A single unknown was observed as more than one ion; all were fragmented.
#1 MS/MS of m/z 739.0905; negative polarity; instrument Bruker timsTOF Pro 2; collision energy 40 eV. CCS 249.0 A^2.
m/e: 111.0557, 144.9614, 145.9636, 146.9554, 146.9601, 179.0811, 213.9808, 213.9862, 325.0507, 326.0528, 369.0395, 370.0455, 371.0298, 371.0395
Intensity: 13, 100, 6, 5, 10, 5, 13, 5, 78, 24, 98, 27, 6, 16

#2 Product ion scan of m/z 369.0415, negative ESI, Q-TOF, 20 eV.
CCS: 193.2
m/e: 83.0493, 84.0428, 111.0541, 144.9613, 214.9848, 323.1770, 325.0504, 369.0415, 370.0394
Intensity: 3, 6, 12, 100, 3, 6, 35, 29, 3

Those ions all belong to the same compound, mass 370.0489 from 739.0905 as [2M-H]-; 370.0488 from 369.0415 as [M-H]-.
FORMULA: C16H16Cl2N2O4
FRAGMENTS: from the [M-H]- precursor, 325.0504 C15H15Cl2N2O2-, 144.9613 C6H3Cl2-, 83.0493 C5H7O-
SMILES: O=C(c1cccc(Cl)c1Cl)N1CCN(C(=O)C2(C(=O)O)CC2)CC1
NAME: 1-[4-(2,3-dichlorobenzoyl)piperazine-1-carbonyl]cyclopropane-1-carboxylic acid
